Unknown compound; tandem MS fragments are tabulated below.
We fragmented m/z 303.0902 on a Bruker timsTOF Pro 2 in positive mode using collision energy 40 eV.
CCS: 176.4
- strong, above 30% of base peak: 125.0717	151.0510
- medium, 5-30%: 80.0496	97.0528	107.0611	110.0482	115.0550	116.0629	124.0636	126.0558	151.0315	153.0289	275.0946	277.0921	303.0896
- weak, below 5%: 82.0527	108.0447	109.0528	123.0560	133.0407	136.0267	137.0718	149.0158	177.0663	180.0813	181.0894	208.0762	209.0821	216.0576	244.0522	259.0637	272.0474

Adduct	[M+H]+
Formula	C16H15ClN2O2
Smiles	Cn1cc(NC(=O)C2(c3cccc(Cl)c3)CC2)ccc1=O
Name	1-(3-chlorophenyl)-N-(1-methyl-6-oxo-1,6-dihydropyridin-3-yl)cyclopropane-1-carboxamide
